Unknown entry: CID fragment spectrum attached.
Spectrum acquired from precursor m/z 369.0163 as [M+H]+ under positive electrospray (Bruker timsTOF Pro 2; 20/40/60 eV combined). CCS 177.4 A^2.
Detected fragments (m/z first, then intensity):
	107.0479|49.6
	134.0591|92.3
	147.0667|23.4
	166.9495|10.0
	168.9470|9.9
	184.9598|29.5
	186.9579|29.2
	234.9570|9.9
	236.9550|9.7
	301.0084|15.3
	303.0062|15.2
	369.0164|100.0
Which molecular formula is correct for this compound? C14H11BrF2N4O. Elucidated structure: [nH]1ncc2cc(NCc3ccc(OC(F)F)c(Br)c3)cnc12.
